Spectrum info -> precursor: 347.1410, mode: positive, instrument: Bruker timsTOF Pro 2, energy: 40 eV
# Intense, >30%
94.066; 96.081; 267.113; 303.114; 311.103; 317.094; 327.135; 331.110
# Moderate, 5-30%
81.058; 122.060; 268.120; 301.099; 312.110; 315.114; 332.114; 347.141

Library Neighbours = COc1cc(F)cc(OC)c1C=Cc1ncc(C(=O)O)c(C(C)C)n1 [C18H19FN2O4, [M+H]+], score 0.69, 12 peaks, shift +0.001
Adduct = [M+H]+
Neutral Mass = 346.1329
Candidate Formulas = C19H23O4P (+0.9 ppm), C18H25ClF2S (+1.1 ppm), C18H19FN2O4 (+2.4 ppm), C14H24ClN4O2P (+3.4 ppm), C21H18N2O3 (+5.7 ppm); 79 CHNOPSFCl formulas within 10 ppm
Formula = C18H19FN2O4
Fragments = 331.110 C17H16FN2O4+; 317.094 C16H14FN2O4+; 267.113 C16H15N2O2+
Rdbe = 10
Smiles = COc1cc(F)c(C=Cc2ncc(C(=O)O)c(C(C)C)n2)cc1OC
